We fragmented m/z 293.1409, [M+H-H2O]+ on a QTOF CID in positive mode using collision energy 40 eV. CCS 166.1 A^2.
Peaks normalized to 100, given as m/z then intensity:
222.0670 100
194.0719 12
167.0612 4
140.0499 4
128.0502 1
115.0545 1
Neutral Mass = 310.1448
Precursor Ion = C16H22ClN2O+
Fragments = 222.0670 C12H13ClNO+, 194.0719 C11H13ClN+
Formula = C16H23ClN2O2
Rdbe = 6
Groups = amide, methoxy, primary amine, benzene ring, piperidine, aryl chloride
Smiles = COc1ccc(CC(=O)N2CCCC(C(C)N)C2)c(Cl)c1
